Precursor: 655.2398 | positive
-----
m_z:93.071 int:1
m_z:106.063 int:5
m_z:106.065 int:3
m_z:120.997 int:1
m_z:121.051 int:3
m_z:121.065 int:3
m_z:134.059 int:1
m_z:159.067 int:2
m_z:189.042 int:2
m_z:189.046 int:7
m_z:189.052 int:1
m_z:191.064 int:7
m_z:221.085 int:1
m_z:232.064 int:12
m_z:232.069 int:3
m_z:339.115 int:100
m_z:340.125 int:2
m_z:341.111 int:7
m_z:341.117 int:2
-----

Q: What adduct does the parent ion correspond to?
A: [2M+Na]+
Q: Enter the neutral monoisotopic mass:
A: 316.1245
Q: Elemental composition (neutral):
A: C17H20N2O2S
Q: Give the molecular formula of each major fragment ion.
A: 189.046 C8H10N2NaS+; 121.065 C8H9O+; 106.065 C7H8N+; 106.063 C5H9NNa+
Q: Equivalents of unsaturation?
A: 9
Q: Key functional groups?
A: amide, benzene ring, piperidine, thiazole
Q: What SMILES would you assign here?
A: Cc1ccccc1OCC(=O)N1CCCCC1c1nccs1
Q: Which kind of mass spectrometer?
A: Bruker timsTOF Pro 2
Q: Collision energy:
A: 60 eV
Q: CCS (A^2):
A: 245.2
